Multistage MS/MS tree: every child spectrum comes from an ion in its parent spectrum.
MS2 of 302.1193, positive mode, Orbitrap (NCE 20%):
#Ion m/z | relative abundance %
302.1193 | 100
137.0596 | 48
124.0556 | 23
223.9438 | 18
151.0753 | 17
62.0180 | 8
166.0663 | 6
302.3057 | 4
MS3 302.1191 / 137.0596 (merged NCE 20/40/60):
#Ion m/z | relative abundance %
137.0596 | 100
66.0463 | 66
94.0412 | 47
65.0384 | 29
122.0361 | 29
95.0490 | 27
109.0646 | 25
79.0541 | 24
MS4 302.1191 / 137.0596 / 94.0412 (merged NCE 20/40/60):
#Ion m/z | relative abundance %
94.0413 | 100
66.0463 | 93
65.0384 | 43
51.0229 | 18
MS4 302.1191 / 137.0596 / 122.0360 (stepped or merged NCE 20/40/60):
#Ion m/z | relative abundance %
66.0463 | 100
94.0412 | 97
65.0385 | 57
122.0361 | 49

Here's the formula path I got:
C17H17FNO3+, minus C9H8FNO gives C8H9O2+, minus C2H3O gives C6H6O+
C17H17FNO3+, minus C9H8FNO gives C8H9O2+, minus CH3 gives C7H6O2+
{"adduct": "[M+H]+", "formula": "C17H16FNO3", "smiles": "COc1cccc2c1OC(C)C(=O)N(c1ccccc1F)C2"}
